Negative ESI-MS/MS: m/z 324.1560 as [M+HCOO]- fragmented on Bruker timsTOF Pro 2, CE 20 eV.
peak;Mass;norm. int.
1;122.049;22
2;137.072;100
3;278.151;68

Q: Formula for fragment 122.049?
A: C6H6N2O-
Q: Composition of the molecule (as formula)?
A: C14H21N3O3
Q: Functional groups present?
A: methoxy; urea; pyridine
Q: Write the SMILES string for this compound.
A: COc1ncc(C)cc1NC(=O)NC1(C)CCOCC1
Q: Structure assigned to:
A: 3-(2-methoxy-5-methylpyridin-3-yl)-1-(4-methyloxan-4-yl)urea
